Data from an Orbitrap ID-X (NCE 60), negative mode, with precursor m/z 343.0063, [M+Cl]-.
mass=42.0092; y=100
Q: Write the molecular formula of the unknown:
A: C8H8N10S2
Q: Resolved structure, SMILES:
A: Cn1nnnc1Sc1ccc(Sc2nnnn2C)nn1
